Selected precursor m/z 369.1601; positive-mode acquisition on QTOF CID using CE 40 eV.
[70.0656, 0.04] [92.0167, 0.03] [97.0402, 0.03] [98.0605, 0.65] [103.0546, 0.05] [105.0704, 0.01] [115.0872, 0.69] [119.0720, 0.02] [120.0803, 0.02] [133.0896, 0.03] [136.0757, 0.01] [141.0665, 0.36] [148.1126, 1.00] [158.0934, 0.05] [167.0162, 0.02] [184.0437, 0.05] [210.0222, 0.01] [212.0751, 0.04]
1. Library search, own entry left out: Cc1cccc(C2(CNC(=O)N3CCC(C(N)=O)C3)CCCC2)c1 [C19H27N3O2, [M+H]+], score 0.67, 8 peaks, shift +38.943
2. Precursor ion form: [M+H]+
3. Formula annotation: C16H24N4O4S
4. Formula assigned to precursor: C16H25N4O4S+
5. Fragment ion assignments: 184.0437 C8H10NO2S+, 158.0934 C6H12N3O2+, 141.0665 C6H9N2O2+, 115.0872 C5H11N2O+, 98.0605 C5H8NO+
6. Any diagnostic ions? 70.0656 = pyrrolinium (proline/pyrrolidine immonium)
7. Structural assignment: CC(NC(=O)NCC1CCC(=O)N1)c1ccc(S(=O)(=O)N(C)C)cc1
